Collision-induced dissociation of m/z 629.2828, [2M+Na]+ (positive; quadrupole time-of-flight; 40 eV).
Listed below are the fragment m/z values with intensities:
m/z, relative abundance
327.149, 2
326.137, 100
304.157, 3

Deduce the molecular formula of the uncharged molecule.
C17H21NO4
MS2 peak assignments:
326.137 C17H21NNaO4+
